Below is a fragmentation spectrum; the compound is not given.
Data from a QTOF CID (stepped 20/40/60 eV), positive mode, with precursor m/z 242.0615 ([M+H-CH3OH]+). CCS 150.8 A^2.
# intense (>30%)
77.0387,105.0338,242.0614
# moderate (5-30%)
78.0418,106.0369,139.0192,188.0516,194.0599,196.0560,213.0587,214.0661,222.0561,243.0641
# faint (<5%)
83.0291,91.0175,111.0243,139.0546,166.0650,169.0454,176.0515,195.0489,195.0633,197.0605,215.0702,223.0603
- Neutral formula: C15H12FNO3
- Deduced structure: COC(=O)c1ccc(F)c(NC(=O)c2ccccc2)c1
- Name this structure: methyl 3-benzamido-4-fluorobenzoate
